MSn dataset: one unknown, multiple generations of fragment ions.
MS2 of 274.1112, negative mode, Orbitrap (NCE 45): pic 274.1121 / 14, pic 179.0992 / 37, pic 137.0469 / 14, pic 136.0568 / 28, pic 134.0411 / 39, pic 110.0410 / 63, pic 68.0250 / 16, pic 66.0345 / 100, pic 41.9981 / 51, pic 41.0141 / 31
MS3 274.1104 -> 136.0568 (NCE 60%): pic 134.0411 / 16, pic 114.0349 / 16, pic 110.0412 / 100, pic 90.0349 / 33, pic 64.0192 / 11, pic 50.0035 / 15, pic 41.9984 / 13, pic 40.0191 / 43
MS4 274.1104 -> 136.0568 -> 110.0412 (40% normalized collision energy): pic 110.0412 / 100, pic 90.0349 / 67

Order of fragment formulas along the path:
C13H13FN5O- -(C5H6N4O)-> C8H7FN- -(C2H2)-> C6H5FN-
- Fragmented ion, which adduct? [M-H]-
- Which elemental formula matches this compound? C13H14FN5O
- What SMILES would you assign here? O=C(c1cn[nH]n1)N1CCN(c2ccc(F)cc2)CC1
- Any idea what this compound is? 1-(4-fluorophenyl)-4-(1H-1,2,3-triazole-4-carbonyl)piperazine
